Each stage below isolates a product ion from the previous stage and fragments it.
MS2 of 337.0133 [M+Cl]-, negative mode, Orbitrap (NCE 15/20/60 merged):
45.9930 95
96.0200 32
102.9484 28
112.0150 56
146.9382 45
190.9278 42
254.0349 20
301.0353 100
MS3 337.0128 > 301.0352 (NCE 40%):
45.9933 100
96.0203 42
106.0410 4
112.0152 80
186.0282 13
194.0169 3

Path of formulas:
C8H7ClF5N4O3- -(ClH)-> C8H6F5N4O3-
Q: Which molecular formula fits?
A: C8H7F5N4O3
Q: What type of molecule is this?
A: Organic nitro compounds
Q: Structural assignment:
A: O=C(Cn1ccnc1[N+](=O)[O-])NCC(F)(F)C(F)(F)F
Q: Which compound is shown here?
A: EF-5
